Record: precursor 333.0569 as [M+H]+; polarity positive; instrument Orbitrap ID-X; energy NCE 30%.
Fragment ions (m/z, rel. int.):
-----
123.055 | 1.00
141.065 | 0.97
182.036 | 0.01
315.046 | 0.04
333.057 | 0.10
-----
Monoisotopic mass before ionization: 332.0499. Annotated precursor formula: C15H14ClN4OS+. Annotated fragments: 315.046 C15H12ClN4S+; 123.055 C6H7N2O+. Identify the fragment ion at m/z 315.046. C15H12ClN4S+. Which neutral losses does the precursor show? H2O (water) to 315.046. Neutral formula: C15H13ClN4OS. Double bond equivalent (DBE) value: 11. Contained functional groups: amide; benzene ring; pyrazole; thiazole; aryl chloride. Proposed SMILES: Cc1cn(C)nc1C(=O)Nc1nc(-c2ccc(Cl)cc2)cs1.
